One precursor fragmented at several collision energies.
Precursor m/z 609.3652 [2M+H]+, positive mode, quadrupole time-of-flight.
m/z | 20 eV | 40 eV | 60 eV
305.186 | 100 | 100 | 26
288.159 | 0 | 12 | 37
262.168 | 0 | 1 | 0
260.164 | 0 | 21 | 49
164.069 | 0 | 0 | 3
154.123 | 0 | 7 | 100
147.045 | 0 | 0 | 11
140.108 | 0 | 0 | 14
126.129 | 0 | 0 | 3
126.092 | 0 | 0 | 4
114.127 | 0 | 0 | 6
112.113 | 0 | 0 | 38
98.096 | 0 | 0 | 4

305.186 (C17H25N2O3+) is most intense at low collision energy but is overtaken by 154.123 (C9H16NO+) at high collision energy.
{"fragments": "305.186 C17H25N2O3+; 288.159 C17H22NO3+; 260.164 C16H22NO2+; 154.123 C9H16NO+; 147.045 C9H7O2+; 140.108 C8H14NO+; 112.113 C7H14N+", "formula": "C17H24N2O3", "smiles": "CC1CCCN(C(=O)COc2ccc(CC(N)=O)cc2)CC1"}
